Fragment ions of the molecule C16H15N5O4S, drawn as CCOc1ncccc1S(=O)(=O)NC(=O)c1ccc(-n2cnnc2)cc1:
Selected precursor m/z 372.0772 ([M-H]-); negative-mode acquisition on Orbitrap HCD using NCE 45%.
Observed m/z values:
large (>30%) at m/z 94.029 [C5H4NO-], 109.016, 110.024.
medium (5-30%) at m/z 41.998 [CNO-], 81.021, 107.025, 117.045, 129.996 [C4H4NO2S-], 138.056, 173.985, 187.062 [C9H7N4O-], 264.088, 344.046 [C14H10N5O4S-], 372.076 [C16H14N5O4S-].
